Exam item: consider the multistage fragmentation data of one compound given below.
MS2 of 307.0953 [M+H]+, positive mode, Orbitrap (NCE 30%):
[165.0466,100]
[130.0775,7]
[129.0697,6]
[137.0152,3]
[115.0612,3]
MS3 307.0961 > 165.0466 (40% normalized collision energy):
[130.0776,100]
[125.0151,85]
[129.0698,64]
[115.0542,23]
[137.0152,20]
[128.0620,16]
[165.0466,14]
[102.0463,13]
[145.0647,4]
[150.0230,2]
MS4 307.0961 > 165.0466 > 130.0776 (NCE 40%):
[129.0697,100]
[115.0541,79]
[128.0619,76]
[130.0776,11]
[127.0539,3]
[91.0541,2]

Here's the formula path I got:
C14H16ClN4O2+ -(C4H6N4O2)-> C10H10Cl+ -(Cl)-> C10H10+
- So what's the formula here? C14H15ClN4O2
- SMILES: C1CCC1(C(=O)NCc1n[nH]c(=O)[nH]1)c1cccc(Cl)c1
